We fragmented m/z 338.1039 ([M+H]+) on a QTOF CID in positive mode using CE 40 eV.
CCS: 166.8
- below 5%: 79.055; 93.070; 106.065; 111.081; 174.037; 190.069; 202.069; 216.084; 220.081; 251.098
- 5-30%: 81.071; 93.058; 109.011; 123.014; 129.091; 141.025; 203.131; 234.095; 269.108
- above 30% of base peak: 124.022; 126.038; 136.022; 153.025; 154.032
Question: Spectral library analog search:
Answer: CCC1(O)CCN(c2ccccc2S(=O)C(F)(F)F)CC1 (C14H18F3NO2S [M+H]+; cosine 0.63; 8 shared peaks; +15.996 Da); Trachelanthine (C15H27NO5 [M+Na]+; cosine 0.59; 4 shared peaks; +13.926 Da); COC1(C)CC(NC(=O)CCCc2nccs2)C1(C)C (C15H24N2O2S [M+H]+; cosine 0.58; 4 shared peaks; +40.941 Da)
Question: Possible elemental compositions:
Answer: C14H18F3NO3S (+2.0 ppm), C10H17F5N3O2P (-3.7 ppm), C18H16N3O2P (-4.1 ppm), C10H14F3N7OS (+10.0 ppm); 78 CHNOPSFCl formulas within 10 ppm
Question: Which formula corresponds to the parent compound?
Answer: C14H18F3NO3S
Question: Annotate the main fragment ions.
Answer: 154.032 C7H8NOS+, 153.025 C7H7NOS+, 136.022 C7H6NS+, 126.038 C6H8NS+, 124.022 C6H6NS+
Question: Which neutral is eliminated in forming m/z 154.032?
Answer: C7H11F3O2
Question: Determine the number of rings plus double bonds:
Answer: 5
Question: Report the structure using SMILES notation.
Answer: O=S(c1ccccc1NCC1(CO)CCOCC1)C(F)(F)F
